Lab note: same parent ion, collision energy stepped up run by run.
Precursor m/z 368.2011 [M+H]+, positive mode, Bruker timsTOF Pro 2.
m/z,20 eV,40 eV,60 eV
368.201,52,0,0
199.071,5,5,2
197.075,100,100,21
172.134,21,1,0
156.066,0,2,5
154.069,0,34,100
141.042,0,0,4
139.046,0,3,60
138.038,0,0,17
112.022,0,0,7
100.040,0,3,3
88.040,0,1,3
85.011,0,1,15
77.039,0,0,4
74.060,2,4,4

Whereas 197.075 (C9H13N2OS+) is the most intense fragment under gentle conditions, 154.069 (C8H12NS+) prevails under harsh ones.
FRAGMENTS: 197.075 C9H13N2OS+, 172.134 C9H18NO2+, 154.069 C8H12NS+, 139.046 C7H9NS+, 138.038 C7H8NS+
FORMULA: C18H29N3O3S
NAME: N-{2-[2-(propan-2-yl)-1,3-thiazol-4-yl]ethyl}-3,7-dioxa-10-azaspiro[5.6]dodecane-10-carboxamide
SMILES: CC(C)c1nc(CCNC(=O)N2CCOC3(CCOCC3)CC2)cs1
